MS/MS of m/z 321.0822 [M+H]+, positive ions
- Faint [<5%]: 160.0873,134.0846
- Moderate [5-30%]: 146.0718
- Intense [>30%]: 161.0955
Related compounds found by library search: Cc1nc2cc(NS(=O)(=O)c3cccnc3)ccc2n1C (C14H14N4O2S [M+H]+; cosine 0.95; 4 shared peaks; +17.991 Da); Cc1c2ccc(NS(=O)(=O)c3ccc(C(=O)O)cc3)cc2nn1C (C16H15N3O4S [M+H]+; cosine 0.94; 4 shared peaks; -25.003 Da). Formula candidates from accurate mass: C9H16F4N4S2 (-1.0 ppm), C14H13FN4O2S (+1.9 ppm), C11H12ClF3N6 (-4.6 ppm), C16H11F3N2O2 (-7.3 ppm), C9H11F3N8S (-9.4 ppm); 77 CHNOPSFCl formulas within 10 ppm. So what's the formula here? C14H13FN4O2S. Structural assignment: Cc1nc2cc(NS(=O)(=O)c3cncc(F)c3)ccc2n1C. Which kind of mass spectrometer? Bruker timsTOF Pro 2. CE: 40 eV. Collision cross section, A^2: 176.1.
